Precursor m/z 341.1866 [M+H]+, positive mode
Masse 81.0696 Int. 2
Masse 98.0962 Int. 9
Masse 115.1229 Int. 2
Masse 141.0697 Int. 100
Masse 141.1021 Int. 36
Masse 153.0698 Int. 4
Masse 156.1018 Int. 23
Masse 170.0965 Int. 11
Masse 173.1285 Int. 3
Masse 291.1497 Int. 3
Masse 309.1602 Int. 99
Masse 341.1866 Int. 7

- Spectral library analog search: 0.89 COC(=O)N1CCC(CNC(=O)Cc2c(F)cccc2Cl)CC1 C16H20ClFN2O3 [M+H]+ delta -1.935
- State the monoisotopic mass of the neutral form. 340.1787
- Identify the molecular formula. C20H24N2O3
- Proposed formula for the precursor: C20H25N2O3+
- Which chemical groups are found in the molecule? amide; methoxy; carbamate; benzene ring; piperidine
- SMILES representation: COC(=O)N1CCC(CNC(=O)Cc2cccc3ccccc23)CC1
- MS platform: Orbitrap ID-X
- Collision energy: NCE 20/30/60 merged
